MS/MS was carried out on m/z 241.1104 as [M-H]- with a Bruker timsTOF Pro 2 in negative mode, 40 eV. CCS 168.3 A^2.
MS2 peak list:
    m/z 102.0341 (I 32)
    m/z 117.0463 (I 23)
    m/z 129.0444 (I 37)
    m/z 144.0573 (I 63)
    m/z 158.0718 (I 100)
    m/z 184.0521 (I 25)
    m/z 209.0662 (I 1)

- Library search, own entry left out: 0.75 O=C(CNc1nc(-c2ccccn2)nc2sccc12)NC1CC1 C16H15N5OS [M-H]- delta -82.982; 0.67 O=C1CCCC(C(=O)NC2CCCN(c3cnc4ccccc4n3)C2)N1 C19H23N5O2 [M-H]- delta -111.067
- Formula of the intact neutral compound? C13H14N4O
- Peak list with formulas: 158.0718 C9H8N3-, 144.0573 C8H6N3-, 129.0444 C8H5N2-
- Present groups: amide; benzene ring
- Please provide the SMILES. O=C(CNc1cnc2ccccc2n1)NC1CC1
